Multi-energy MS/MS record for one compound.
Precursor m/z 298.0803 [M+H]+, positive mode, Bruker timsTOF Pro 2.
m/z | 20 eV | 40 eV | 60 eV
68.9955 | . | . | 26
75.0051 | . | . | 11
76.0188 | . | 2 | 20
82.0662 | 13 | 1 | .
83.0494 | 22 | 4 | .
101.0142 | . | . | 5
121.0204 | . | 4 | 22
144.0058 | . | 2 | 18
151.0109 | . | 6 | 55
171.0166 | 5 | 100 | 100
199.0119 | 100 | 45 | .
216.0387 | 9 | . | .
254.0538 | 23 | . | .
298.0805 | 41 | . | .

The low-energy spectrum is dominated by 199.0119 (C8H2F3N2O+), the high-energy spectrum by 171.0166 (C7H2F3N2+).
Fragments: 254.0538 C11H7F3N3O+; 199.0119 C8H2F3N2O+; 171.0166 C7H2F3N2+; 144.0058 C6HF3N+; 83.0494 C5H7O+; 82.0662 C5H8N+; 68.9955 CF3+
Formula: C13H10F3N3O2
Smiles: N#Cc1cc(C(=O)N2C3COCC2C3)cnc1C(F)(F)F
